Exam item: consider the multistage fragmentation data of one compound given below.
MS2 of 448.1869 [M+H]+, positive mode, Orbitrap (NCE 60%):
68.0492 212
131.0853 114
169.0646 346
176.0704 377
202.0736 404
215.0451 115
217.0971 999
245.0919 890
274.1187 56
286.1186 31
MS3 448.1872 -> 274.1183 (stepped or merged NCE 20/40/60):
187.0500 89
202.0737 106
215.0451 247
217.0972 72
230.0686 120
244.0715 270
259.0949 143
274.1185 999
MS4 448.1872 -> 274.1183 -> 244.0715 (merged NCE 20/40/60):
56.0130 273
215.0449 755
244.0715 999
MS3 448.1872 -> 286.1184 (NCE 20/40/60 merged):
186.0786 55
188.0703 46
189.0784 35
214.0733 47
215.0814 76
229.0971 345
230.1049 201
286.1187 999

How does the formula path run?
C25H26N3O5+ -(C11H10O2)-> C14H16N3O3+ -(C2H6)-> C12H10N3O3+
C25H26N3O5+ -(C10H10O2)-> C15H16N3O3+
Write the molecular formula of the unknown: C25H25N3O5
Inferred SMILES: COc1ccc(OC)cc1-c1cc(C(=O)N2CCC3(CC2)OC(=O)c2ccccc23)n(C)n1
